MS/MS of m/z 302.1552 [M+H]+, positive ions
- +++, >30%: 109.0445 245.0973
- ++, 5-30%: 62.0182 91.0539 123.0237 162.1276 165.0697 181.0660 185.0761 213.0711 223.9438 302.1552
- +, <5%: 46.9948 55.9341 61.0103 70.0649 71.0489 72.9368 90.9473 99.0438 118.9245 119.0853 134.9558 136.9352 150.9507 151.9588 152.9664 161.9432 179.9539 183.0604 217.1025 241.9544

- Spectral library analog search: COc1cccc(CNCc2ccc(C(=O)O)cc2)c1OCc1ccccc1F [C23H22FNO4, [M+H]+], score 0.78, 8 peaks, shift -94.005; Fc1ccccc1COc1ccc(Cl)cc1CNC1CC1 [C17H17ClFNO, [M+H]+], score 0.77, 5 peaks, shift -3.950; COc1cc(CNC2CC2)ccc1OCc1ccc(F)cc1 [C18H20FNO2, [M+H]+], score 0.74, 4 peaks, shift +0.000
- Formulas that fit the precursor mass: C18H20FNO2 (+0.4 ppm), C11H20FN7S (-1.9 ppm), C10H24FN3O4S (+2.6 ppm), C21H19NO (+4.2 ppm), C13H20F5NO (+4.7 ppm); 13 CHNOPSFCl formulas within 5 ppm
- Which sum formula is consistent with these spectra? C18H20FNO2
- What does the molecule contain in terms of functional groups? methoxy; secondary amine; benzene ring; aryl fluoride
- Tentative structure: C(NC1CC1)c1cccc(OC)c1OCc1ccccc1F
- Which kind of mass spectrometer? Orbitrap ID-X
- Which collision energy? NCE 15/20/30/60 merged
